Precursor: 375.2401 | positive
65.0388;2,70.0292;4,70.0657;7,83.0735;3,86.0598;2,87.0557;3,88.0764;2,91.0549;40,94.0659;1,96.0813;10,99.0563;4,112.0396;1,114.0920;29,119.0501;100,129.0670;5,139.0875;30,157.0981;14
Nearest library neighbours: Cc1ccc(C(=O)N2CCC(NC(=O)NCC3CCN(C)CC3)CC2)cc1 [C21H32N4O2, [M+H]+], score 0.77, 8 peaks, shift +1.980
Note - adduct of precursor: [M+H]+
Formula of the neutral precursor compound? C20H30N4O3
Which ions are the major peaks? 139.0875 C7H11N2O+, 119.0501 C8H7O+, 91.0549 C7H7+
Any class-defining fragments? 70.0657 = pyrrolinium (proline/pyrrolidine immonium)
Proposed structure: Cc1ccc(C(=O)N2CCC(NC(=O)NCCN3CCC(O)C3)CC2)cc1
Instrument: Bruker timsTOF Pro 2
CE: 60 eV
Collision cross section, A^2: 190.8
